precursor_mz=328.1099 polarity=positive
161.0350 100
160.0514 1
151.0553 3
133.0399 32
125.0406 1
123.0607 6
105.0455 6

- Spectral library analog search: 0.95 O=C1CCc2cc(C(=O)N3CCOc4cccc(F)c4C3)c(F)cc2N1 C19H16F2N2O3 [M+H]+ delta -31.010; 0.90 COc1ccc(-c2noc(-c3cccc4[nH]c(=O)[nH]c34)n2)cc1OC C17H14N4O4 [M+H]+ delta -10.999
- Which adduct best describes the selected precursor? [M+H]+
- Enter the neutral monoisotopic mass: 327.1019
- Candidate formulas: C12H18ClN7S (-2.0 ppm), C17H14FN3O3 (+2.2 ppm), C9H15F6N3O3 (+2.6 ppm), C14H18ClF4NO (+4.0 ppm); 59 CHNOPSFCl formulas within 10 ppm
- Best-fit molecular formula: C17H14FN3O3
- Fragmentation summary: 161.0350 C8H5N2O2+; 133.0399 C7H5N2O+; 123.0607 C8H8F+
- Structure, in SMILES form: O=C(c1ccc2[nH]c(=O)[nH]c2c1)N1CCOc2cccc(F)c2C1
- Name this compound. 5-(6-fluoro-2,3,4,5-tetrahydro-1,4-benzoxazepine-4-carbonyl)-2,3-dihydro-1H-1,3-benzodiazol-2-one
- Instrument: Bruker timsTOF Pro 2
- CE: 40 eV
- CCS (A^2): 173.9
